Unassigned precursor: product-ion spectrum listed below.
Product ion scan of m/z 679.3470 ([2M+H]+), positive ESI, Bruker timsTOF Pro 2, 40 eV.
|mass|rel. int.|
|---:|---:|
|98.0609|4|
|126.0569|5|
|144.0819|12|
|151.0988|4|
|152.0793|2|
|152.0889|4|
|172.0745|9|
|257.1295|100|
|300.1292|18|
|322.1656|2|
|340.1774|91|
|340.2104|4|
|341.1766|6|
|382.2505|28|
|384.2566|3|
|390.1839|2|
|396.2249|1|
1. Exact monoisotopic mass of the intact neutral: 339.1695
2. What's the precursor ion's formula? C36H43N10O4+
3. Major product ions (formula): 340.1774 C18H22N5O2+; 257.1295 C15H17N2O2+; 172.0745 C11H10NO+; 151.0988 C7H11N4+; 144.0819 C10H10N+; 126.0569 C6H8NO2+; 98.0609 C5H8NO+
4. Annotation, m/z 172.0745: C11H10NO+
5. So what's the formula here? C18H21N5O2
6. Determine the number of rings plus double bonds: 11
7. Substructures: amide; benzene ring; indole; pyrazole
8. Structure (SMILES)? c1n[nH]cc1NC(=O)CCCNC(=O)Cn1cc(C)c2ccccc21
